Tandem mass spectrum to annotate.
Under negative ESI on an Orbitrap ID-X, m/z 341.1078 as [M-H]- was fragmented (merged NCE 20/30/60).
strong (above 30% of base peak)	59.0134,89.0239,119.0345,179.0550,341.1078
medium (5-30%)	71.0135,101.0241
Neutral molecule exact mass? 342.1162. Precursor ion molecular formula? C12H21O11-. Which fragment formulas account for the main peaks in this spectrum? 179.0550 C6H11O6-, 89.0239 C3H5O3-, 59.0134 C2H3O2-. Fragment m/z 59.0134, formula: C2H3O2-. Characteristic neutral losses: C6H10O5 (an anhydrohexose) to 179.0550. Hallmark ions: 59.0134 = acetate or sugar cross-ring ion. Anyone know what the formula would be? C12H22O11. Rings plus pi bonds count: 2. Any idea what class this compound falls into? Carbohydrates and carbohydrate conjugates. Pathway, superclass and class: Carbohydrates / Saccharides. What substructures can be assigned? alcohol, glycoside. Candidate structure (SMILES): C1(CO)OC(OC2OC(CO)C(O)C(O)C2O)C(O)C(O)C1O. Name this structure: trehalose.
